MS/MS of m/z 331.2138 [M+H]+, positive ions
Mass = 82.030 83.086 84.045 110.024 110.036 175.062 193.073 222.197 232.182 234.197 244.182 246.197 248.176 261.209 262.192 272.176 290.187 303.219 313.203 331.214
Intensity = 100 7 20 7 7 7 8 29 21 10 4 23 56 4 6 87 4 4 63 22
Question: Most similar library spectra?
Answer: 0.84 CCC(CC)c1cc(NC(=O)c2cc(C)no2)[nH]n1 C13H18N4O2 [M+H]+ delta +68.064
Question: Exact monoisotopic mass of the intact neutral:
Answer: 330.2056
Question: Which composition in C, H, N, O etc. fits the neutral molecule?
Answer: C18H26N4O2
Question: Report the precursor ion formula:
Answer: C18H27N4O2+
Question: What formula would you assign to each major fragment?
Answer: 313.203 C18H25N4O+; 248.176 C14H22N3O+; 232.182 C14H22N3+; 222.197 C13H24N3+; 82.030 C4H4NO+
Question: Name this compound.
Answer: N-[3-(4-tert-butylcyclohexyl)-1H-pyrazol-5-yl]-3-methyl-1,2-oxazole-5-carboxamide
Question: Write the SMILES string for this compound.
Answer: Cc1cc(C(=O)Nc2cc(C3CCC(C(C)(C)C)CC3)n[nH]2)on1
Question: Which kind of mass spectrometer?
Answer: Bruker timsTOF Pro 2
Question: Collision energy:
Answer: 40 eV
Question: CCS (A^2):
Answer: 193.9
